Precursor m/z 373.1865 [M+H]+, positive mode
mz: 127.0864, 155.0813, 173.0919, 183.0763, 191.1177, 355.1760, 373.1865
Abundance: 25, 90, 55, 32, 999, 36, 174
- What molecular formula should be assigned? C19H24N4O4
- Peak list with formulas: 355.1760 C19H23N4O3+, 191.1177 C11H15N2O+, 155.0813 C7H11N2O2+
- From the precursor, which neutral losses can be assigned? H2O (water) to 355.1760
- Structure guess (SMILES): CCC1(C)NC(=O)N(CC(=O)Nc2ccc3c(c2)CCCN3C(C)=O)C1=O
- Which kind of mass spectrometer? Orbitrap ID-X
- Energy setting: NCE 20%
